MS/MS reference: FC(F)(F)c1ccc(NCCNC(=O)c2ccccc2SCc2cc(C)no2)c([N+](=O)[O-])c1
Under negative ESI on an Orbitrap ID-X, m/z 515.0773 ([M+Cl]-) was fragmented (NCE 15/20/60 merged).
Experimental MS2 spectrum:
150.0018:11[C7H4NOS-] 152.0187:4 172.0254:7 181.0217:26[C8H3F2N2O-] 185.0331:12[C8H4F3N2-] 189.0278:15[C7H4F3N2O-] 200.0199:6 201.0276:24[C8H4F3N2O-] 210.0283:7 212.0438:11[C9H5F3N3-] 213.0275:6 248.0641:6 348.0407:5 382.0464:20 479.0990:100[C21H18F3N4O4S-] 515.0765:28
